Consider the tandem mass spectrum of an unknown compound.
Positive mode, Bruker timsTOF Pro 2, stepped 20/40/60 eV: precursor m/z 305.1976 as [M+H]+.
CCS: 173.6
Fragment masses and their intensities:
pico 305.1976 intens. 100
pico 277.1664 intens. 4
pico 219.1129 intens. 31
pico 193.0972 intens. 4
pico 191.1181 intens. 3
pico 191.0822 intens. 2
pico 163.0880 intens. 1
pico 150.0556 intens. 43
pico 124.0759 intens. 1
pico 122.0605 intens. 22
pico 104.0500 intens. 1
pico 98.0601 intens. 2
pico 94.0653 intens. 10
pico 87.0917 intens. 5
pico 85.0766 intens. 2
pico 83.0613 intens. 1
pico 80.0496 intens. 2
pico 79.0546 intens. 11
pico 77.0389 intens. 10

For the [M+H]+ case the neutral comes to 305.1976 - 1.0073 = 304.1903 Da.
10 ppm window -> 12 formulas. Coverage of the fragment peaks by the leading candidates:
C9H24N10S -0.9 ppm, 56%
C16H24N4O2 +1.3 ppm, 96%
C14H29N2O3P -4.1 ppm, 63%
C9H21FN10O +6.4 ppm, 42%
The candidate C16H24N4O2 wins on explained fragment intensity; error +1.3 ppm, RDBE 7.
Product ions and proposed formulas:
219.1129 C12H15N2O2+, loss of C4H10N2
150.0556 C8H8NO2+, loss of C8H17N3
122.0605 C7H8NO+, loss of C9H17N3O
94.0653 C6H8N+, loss of C10H17N3O2
79.0546 C6H7+, loss of C10H18N4O2
Q: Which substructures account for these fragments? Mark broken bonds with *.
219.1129 *C1CCN(C(=O)c2cc(CC)[nH]c(=O)c2)C1
150.0556 *C(=O)c1cc(CC)[nH]c(=O)c1
122.0605 *c1cc(CC)[nH]c(=O)c1
Identified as CCc1cc(C(=O)N2CCC(N3CCNCC3)C2)cc(=O)[nH]1 (molecular formula C16H24N4O2).
